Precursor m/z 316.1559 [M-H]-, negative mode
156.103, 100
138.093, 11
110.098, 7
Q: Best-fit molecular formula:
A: C18H23NO4
Q: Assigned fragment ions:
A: 156.103 C8H14NO2-; 138.093 C8H12NO-; 110.098 C7H12N-
Q: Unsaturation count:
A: 8
Q: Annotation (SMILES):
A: O=C(O)CCC1CCCCN1C(=O)C1OCCc2ccccc21
Q: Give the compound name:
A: 3-[1-(3,4-dihydro-1H-2-benzopyran-1-carbonyl)piperidin-2-yl]propanoic acid
Q: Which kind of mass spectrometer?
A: Bruker timsTOF Pro 2
Q: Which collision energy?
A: 40 eV
Q: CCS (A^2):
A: 175.8
